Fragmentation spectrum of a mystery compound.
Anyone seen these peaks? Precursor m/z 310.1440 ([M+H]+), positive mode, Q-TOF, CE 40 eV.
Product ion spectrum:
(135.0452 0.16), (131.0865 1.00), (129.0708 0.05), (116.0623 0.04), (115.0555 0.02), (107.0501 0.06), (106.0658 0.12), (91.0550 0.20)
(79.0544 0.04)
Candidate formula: C19H19NO3. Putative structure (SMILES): O=C(NC(C(=O)O)c1ccccc1)C1CCc2ccccc2C1.
